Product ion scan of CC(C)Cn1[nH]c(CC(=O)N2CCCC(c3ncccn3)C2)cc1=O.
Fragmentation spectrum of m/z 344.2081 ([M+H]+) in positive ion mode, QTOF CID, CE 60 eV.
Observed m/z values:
93.0338   4; 94.0533   10; 97.0400   72; 107.0612   9; 119.0591   3; 120.0684   6; 121.0289   16; 121.0757   3; 125.0355   21; 131.0497   3; 135.0924   100; 164.1183   4
